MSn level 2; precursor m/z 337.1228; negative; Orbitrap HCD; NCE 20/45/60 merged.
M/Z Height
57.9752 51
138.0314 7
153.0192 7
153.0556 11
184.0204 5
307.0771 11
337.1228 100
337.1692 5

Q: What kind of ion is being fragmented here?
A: [M-H]-
Q: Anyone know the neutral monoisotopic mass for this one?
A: 338.1300
Q: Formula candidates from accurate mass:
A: C16H22N2O4S (+0.1 ppm), C14H16F2N6O2 (-0.6 ppm), C13H23FN2O5S (-3.2 ppm), C11H22F4N2O3S (+4.0 ppm), C17H23FN2S2 (+4.2 ppm); 34 CHNOPSFCl formulas within 5 ppm
Q: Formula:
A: C16H22N2O4S
Q: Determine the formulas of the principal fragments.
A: 153.0556 C8H9O3-, 57.9752 CNS-
Q: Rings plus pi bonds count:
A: 7
Q: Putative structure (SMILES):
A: COc1cc(C(=O)NC(=S)N2CCCCC2)cc(OC)c1OC
